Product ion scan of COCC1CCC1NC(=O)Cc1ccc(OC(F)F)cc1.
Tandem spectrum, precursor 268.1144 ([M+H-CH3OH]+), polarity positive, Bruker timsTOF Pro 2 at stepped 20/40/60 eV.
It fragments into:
{67.0541, 90} (C5H7+), {77.0385, 103} (C6H5+)
{79.0542, 21} (C6H7+), {84.0807, 548} (C5H10N+)
{107.0495, 999} (C7H7O+), {157.0465, 433} (C8H7F2O+)
{202.0672, 67} (C9H10F2NO2+), {268.1143, 403} (C14H16F2NO2+)
Ion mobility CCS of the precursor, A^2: 158.6
